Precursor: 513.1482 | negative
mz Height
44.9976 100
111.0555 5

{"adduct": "[M+HCOO]-", "formula": "C20H28N4O5S2", "precursor_ion": "C21H29N4O7S2-", "rdbe": "9", "smiles": "C1CN(C(=O)C2CCN(S(=O)(=O)c3cc(-c4noc(C(C)C)n4)sc3C)CC2)CCO1", "instrument": "Orbitrap ID-X", "collision_energy": "60% (normalized)"}
